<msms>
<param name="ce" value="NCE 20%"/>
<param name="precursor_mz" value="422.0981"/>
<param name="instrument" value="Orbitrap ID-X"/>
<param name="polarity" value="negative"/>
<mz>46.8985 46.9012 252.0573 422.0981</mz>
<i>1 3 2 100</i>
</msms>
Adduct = [M-H]-
Candidate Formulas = C22H18FN3O3S (+0.2 ppm), C11H18ClF4N7O4 (+2.1 ppm), C19H19F2N3O4S (-2.5 ppm), C17H13N9O5 (+3.3 ppm), C22H21ClF3NS (+4.4 ppm); 110 CHNOPSFCl formulas within 5 ppm
Formula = C22H18FN3O3S
Groups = amide, sulfone, benzene ring, imidazole, aryl fluoride
Smiles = O=S(C)(=O)c1ccc(C)c(C(=O)Nc2ccc(-c3nc4c(F)cccc4[nH]3)cc2)c1
